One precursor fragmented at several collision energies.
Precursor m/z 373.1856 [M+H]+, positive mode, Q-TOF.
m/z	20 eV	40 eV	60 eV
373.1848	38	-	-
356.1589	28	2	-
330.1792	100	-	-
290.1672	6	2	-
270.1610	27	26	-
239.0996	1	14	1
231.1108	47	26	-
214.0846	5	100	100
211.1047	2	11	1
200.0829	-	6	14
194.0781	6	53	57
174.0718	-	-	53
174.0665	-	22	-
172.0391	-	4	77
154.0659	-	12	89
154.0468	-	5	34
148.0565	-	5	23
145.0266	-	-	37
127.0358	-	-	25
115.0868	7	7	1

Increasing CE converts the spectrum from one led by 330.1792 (C16H23F3N3O+) to one led by 214.0846 (C11H11F3N+).
- Formula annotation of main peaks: 356.1589 C17H21F3N3O2+; 330.1792 C16H23F3N3O+; 239.0996 C12H13F2N2O+; 231.1108 C11H14F3N2+; 214.0846 C11H11F3N+; 211.1047 C11H13F2N2+; 194.0781 C11H10F2N+; 174.0718 C11H9FN+
- Which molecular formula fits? C17H23F3N4O2
- What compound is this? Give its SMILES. CCCC(NC(N)=O)C(=O)NC1CCN(c2ccccc2C(F)(F)F)C1
